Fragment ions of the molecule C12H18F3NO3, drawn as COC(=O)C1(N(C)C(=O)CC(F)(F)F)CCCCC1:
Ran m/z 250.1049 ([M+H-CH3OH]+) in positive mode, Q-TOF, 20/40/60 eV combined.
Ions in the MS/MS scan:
[
(70.0654,6) C4H8N+
(79.0547,5) C6H7+
(81.0703,13) C6H9+
(83.0107,8) C2H2F3+
(90.9993,7) C3HF2O+
(104.0310,4) C4H4F2N+
(111.0056,18) C3H2F3O+
(112.1126,58) C7H14N+
(124.0374,35) C4H5F3N+
(142.0479,7) C4H7F3NO+
(222.1107,100) C10H15F3NO+
(250.1052,3) C11H15F3NO2+
]
Ion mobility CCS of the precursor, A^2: 145.8
